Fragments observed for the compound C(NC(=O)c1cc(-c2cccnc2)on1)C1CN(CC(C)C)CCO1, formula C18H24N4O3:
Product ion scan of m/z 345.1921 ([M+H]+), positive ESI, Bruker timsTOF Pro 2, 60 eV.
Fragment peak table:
mz_array = { 198.0662, 173.0349, 147.0554, 129.0454, 117.0450, 106.0288, 104.0498, 100.0761, 98.0599, 92.0492, 82.0652, 80.0496, 79.0414, 78.0339, 74.0600, 72.0807 };
intensity_array = { 0.12, 1.00, 0.28, 0.12, 0.13, 0.85, 0.10, 0.56, 0.24, 0.12, 0.34, 0.25, 0.16, 0.52, 0.16, 0.17 };
annotation = ["C11H8N3O+", "C9H5N2O2+", "C8H7N2O+", "C8H5N2+", "C7H5N2+", "", "", "C5H10NO+", "C5H8NO+", "C6H6N+", "C5H8N+", "C5H6N+", "C5H5N+", "C5H4N+", "C3H8NO+", "C4H10N+"]
CCS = 193.3
